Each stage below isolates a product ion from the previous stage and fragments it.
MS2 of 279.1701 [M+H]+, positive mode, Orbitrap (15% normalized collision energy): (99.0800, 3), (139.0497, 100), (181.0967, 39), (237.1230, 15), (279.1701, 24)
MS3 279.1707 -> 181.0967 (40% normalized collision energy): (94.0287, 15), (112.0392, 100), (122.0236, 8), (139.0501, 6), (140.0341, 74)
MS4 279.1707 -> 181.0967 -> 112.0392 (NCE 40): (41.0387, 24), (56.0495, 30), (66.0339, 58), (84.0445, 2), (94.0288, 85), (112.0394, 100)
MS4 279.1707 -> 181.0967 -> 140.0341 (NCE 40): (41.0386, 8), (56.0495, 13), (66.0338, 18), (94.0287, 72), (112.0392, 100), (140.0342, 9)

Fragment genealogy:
C15H23N2O3+ -(C6H10O)-> C9H13N2O2+ -(C4H7N)-> C5H6NO2+
Formula	C15H22N2O3
Smiles	CC(C)Oc1cccc(C(=O)NC2(C)CCOCC2)n1
